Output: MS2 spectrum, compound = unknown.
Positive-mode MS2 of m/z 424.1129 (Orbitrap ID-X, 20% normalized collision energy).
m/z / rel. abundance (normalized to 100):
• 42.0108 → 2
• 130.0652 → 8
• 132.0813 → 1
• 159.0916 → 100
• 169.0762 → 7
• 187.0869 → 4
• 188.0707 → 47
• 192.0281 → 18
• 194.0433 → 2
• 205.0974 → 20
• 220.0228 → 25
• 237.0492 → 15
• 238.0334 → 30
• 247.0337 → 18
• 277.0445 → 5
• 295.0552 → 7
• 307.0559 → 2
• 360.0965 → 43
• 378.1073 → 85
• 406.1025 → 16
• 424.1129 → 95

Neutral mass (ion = [M+H]+): 424.1129 - 1.0073 = 423.1056 Da.
111 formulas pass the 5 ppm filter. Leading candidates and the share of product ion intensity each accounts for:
C15H18N7O6P 0.0 ppm, 100%
C16H18ClN7O5 -0.4 ppm, 99%
C22H18FN3O3S +0.8 ppm, 99%
Fragments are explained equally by C22H18FN3O3S and C15H18N7O6P; identified formula C22H18FN3O3S (+0.8 ppm, RDBE 15).
Sub-formulas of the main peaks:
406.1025 C22H17FN3O2S+, loss of water (H2O)
378.1073 C21H17FN3OS+, loss of formic acid (or H2O + CO) (CH2O2)
360.0965 C21H15FN3S+, loss of CH4O3
247.0337 C12H8FN2OS+, loss of C10H11NO2
220.0228 C11H7FNOS+, loss of C11H12N2O2
205.0974 C11H13N2O2+, loss of C11H6FNOS
192.0281 C10H7FNS+, loss of C12H12N2O3
188.0707 C11H10NO2+, loss of C11H9FN2OS
159.0916 C10H11N2+, loss of C12H8FNO3S; tryptophan immonium
Assign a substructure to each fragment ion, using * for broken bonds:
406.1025 *C(=O)C(Cc1c[nH]c2ccccc12)NC(=O)Cc1csc(-c2ccc(F)cc2)n1
378.1073 *C(Cc1c[nH]c2ccccc12)NC(=O)Cc1csc(-c2ccc(F)cc2)n1
247.0337 *C(*)NC(=O)Cc1csc(-c2ccc(F)cc2)n1
220.0228 *C(=O)Cc1csc(-c2ccc(F)cc2)n1
Spectrum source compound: O=C(Cc1csc(-c2ccc(F)cc2)n1)NC(Cc1c[nH]c2ccccc12)C(=O)O, C22H18FN3O3S.
Alternative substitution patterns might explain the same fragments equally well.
